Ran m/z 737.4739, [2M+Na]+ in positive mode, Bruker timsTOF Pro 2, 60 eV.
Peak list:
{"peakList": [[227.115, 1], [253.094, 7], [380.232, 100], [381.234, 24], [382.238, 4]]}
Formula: C21H31N3O2. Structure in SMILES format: CC1CCC(NC(=O)NCCCC(=O)N2Cc3ccccc3C2)CC1C. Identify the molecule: 3-[4-(2,3-dihydro-1H-isoindol-2-yl)-4-oxobutyl]-1-(3,4-dimethylcyclohexyl)urea.
